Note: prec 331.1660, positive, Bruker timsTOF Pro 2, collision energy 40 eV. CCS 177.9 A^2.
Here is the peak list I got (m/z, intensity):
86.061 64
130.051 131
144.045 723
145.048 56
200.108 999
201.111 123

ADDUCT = [M+H]+
NEUTRAL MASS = 330.1580
PRECURSOR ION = C18H23N2O4+
FORMULA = C18H22N2O4
RDBE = 9
SMILES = CC(C)Cn1cc(C(=O)N2CCOC(C(=O)O)C2)c2ccccc21
